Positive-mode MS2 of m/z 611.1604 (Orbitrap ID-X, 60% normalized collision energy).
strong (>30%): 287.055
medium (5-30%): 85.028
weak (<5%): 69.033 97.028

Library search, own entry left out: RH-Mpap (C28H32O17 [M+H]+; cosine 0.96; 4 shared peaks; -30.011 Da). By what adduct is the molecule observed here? [M+H]+. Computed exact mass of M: 610.1534. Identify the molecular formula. C27H30O16. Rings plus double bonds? 13. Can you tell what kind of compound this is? Flavonoids. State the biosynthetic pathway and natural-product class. Shikimates and Phenylpropanoids; Flavonoids. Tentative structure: O=c1c(OC2OC(CO)C(O)C(O)C2O)c(-c2ccc(O)cc2)oc2cc(OC3OC(CO)C(O)C(O)C3O)cc(O)c12. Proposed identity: Kaempferol 3,7-diglucoside. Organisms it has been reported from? Vicia faba, Trigonella foenum-graecum, Wisteria floribunda, Vicia sepium and 10 more.
